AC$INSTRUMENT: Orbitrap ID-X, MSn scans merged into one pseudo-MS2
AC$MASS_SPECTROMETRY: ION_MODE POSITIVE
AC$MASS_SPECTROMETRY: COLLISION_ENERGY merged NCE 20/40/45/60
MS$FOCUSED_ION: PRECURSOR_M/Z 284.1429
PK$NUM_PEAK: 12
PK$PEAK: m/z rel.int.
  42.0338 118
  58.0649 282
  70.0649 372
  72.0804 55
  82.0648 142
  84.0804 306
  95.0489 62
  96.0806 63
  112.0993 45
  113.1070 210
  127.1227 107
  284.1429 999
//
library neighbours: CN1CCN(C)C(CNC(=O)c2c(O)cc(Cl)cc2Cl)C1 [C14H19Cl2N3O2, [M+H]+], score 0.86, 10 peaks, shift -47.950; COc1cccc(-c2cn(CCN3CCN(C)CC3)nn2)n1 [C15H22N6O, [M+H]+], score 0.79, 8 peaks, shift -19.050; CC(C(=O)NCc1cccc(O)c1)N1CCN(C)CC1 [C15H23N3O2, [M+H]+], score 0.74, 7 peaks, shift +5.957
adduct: [M+H]+
neutral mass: 283.1354
candidate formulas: C11H15F2N7 (-0.3 ppm), C13H21N3O2S (+0.6 ppm), C11H23FNO4P (+2.7 ppm); 10 CHNOPSFCl formulas within 5 ppm
formula: C13H21N3O2S
precursor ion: C13H22N3O2S+
fragments: 84.0804 C5H10N+, 70.0649 C4H8N+, 58.0649 C3H8N+
groups: tertiary amine; sulfonamide; benzene ring; piperazine
smiles: CN1CCN(C)C(CNS(=O)(=O)c2ccccc2)C1
